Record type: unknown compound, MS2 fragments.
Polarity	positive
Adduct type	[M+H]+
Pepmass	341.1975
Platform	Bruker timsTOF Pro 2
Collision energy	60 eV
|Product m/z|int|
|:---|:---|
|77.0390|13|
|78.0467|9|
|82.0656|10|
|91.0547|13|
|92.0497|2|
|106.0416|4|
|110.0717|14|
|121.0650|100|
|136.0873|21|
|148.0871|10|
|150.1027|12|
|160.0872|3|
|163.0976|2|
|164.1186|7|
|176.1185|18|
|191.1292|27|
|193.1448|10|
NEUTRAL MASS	340.1899
PRECURSOR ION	C19H25N4O2+
FRAGMENTS	191.1292 C10H15N4+, 136.0873 C7H10N3+, 121.0650 C8H9O+
DIAGNOSTIC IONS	121.0650 = methoxybenzyl; 91.0547 = benzyl/tropylium; 77.0390 = phenyl
FORMULA	C19H24N4O2
RDBE	10
GROUPS	amide, methoxy, benzene ring, piperidine
NAME	1-[4-(5-cyclopropyl-1H-1,2,4-triazol-3-yl)piperidin-1-yl]-2-(4-methoxyphenyl)ethan-1-one
SMILES	COc1ccc(CC(=O)N2CCC(c3n[nH]c(C4CC4)n3)CC2)cc1
